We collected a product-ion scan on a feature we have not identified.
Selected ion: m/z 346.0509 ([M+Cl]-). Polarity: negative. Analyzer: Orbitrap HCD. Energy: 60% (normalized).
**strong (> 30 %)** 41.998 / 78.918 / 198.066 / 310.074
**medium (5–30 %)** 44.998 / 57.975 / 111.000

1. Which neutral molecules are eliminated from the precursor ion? ClH (hydrogen chloride) to 310.074
2. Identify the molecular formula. C17H14ClN3O
3. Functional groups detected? amide, benzene ring, aryl chloride
4. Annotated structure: Cc1nc2ccc(NC(=O)c3ccc(Cl)cc3)cc2nc1C
